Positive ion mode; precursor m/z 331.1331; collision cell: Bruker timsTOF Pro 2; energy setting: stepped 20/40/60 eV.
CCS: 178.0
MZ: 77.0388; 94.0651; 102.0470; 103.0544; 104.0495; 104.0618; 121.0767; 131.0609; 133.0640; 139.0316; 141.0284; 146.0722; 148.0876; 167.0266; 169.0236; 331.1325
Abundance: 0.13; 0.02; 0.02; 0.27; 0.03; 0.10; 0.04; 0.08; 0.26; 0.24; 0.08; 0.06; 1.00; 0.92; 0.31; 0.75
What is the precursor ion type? [M+H]+. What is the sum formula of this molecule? C17H19ClN4O. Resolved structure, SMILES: C1CCC(c2ccc(N)nn2)N1C(=O)c1cc(C)c(C)cc1Cl.
